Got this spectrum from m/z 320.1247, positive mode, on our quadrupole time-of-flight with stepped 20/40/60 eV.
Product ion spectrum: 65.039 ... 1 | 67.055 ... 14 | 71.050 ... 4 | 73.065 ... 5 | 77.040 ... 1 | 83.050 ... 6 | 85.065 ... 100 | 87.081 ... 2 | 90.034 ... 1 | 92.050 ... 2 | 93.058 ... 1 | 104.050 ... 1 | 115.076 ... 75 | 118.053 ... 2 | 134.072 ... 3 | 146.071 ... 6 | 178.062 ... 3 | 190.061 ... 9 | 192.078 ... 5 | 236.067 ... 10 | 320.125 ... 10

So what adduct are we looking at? [M+H]+
Theoretical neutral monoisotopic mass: 319.1168
Deduce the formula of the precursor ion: C15H18N3O5+
Fragmentation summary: 236.067 C10H10N3O4+; 190.061 C9H8N3O2+; 115.076 C6H11O2+; 85.065 C5H9O+; 67.055 C5H7+
Fragment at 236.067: C10H10N3O4+
Which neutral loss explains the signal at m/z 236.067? C5H8O
Formula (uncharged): C15H17N3O5
What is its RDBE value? 9
Contained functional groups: amide; benzene ring
SMILES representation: O=C(COCC1CCCO1)Nc1cccc(-c2noc(=O)[nH]2)c1
